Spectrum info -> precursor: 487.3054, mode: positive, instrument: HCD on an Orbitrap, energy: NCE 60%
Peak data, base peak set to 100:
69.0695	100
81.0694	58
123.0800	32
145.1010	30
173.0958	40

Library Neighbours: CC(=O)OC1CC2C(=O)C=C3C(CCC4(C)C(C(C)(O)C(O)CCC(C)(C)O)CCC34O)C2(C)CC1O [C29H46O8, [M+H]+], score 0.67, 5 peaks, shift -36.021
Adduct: [M+H-2H2O]+
Formula: C29H46O8
Fragments: 173.0958 C12H13O+, 81.0694 C6H9+, 69.0695 C5H9+
Diagnostic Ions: 69.0695 = prenyl cation
Rdbe: 7
Groups: ester, ketone, alcohol, steroid-type tetracycle
Name: 2-O-Acetyl-20-hydroxyecdysone
Smiles: CC(=O)OC1CC2(C)C(CC1O)C(=O)C=C1C2CCC2(C)C(C(C)(O)C(O)CCC(C)(C)O)CCC12O
Main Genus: Rhaponticum
